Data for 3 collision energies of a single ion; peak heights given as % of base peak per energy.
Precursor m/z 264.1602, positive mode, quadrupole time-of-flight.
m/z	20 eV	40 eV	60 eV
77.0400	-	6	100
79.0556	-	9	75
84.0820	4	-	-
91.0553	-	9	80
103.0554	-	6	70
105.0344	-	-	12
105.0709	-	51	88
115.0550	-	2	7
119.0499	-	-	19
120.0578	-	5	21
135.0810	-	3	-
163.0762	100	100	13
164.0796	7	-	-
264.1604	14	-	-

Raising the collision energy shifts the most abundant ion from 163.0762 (C10H11O2+) to 77.0400 (C6H5+).
Question: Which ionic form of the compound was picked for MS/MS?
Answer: [M+H]+
Question: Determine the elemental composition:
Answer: C15H21NO3
Question: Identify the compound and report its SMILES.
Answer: COc1c(C)cc(C(=O)N2CCCC2CO)cc1C
Question: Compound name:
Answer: [1-(4-methoxy-3,5-dimethylbenzoyl)pyrrolidin-2-yl]methanol
